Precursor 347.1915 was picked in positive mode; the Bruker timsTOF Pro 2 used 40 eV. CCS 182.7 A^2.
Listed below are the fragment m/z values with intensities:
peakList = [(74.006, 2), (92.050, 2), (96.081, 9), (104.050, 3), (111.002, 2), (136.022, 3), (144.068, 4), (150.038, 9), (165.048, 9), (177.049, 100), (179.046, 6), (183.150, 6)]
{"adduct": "[M+H]+", "formula": "C18H26N4OS", "groups": "amide, tertiary amine, piperidine, imidazole, thiazole", "smiles": "CCCC(=O)NC1CCCN(Cc2c(C3CC3)nc3sccn23)C1", "name": "N-[1-({6-cyclopropylimidazo[2,1-b][1,3]thiazol-5-yl}methyl)piperidin-3-yl]butanamide"}
